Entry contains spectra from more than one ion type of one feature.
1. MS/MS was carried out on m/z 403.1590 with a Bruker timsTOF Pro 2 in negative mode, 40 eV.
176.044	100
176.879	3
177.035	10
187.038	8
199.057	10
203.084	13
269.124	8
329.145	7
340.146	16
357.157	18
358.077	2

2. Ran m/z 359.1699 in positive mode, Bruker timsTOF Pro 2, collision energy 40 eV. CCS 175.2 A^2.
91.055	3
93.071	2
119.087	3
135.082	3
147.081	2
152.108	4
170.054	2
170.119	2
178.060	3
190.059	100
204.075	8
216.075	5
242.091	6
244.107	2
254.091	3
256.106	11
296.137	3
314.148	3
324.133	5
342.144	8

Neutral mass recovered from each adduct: 358.1608 from 403.1590 as [M+HCOO]-; 358.1626 from 359.1699 as [M+H]+.
Formula: C16H21F3N4O2
Fragments: from the [M+HCOO]- precursor, 357.157 C16H20F3N4O2-, 176.044 C6H5F3N3-
Smiles: Cc1cc(C(F)(F)F)nc(N2CCC(C3OCCC3C(N)=O)CC2)n1
